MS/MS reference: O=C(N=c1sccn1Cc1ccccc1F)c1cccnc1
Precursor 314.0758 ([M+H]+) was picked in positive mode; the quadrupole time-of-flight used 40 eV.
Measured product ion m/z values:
79.0422 [54] = C5H5N+
83.0298 [4]
109.0450 [100] = C7H6F+
126.9964 [2] = C4H3N2OS+
148.0512 [3]
172.0511 [8]
179.0276 [10]
189.0121 [3] = C9H5N2OS+
204.0234 [6] = C9H6N3OS+
205.0305 [33] = C9H7N3OS+
235.0344 [2] = C11H8FN2OS+
314.0764 [5] = C16H13FN3OS+
